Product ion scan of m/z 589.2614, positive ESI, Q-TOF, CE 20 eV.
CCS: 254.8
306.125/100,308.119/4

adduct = [2M+Na]+
neutral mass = 283.1354
formula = C13H21N3O2S
precursor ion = C26H42N6NaO4S2+
